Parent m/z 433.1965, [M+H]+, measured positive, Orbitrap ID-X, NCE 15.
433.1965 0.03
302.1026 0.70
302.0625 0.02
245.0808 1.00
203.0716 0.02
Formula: C22H28N2O7
Fragments: 302.1026 C16H16NO5+; 245.0808 C14H13O4+
Smiles: Cc1c(CCC(=O)NCC(=O)NC(CC(C)C)C(=O)O)c(=O)oc2c(C)c(O)ccc12
Name: EiM07-28458
